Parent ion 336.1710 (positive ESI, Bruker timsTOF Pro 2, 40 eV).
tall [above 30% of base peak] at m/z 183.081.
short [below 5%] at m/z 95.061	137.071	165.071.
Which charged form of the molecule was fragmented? [M+H]+. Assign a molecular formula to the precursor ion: C20H22N3O2+. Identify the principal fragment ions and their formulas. 183.081 C13H11O+. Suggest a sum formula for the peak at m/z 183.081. C13H11O+. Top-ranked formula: C20H21N3O2. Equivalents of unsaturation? 12. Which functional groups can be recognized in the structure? amide; phenol; benzene ring; pyrazole. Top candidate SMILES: Cn1cc(CCC(=O)NCc2ccc(-c3ccc(O)cc3)cc2)cn1.
